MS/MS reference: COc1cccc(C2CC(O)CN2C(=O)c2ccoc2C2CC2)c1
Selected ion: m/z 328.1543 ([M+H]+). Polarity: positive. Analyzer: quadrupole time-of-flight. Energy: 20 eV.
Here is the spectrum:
**Large [above 30% of base peak]** 328.1550 [C19H22NO4+]; 135.0445 [C8H7O2+]
**Medium [5-30%]** 137.0602 [C8H9O2+]; 159.0810 [C11H11O+]; 194.0820 [C10H12NO3+]; 220.0975 [C12H14NO3+]; 107.0495 [C7H7O+]; 152.0708 [C8H10NO2+]
**Small [below 5%]** 310.1447 [C19H20NO3+]; 243.1026; 202.0872 [C12H12NO2+]
CCS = 177.6
